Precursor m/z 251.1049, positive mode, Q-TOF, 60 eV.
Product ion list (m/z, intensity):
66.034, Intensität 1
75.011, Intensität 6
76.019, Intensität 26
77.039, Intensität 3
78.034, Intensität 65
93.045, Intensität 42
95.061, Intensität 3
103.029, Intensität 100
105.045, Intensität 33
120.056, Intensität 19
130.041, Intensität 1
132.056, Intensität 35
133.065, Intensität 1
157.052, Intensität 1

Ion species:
[M+H]+
What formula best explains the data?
C13H10N6
Please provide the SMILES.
N#Cc1cccnc1NCc1nnc2ccccn12
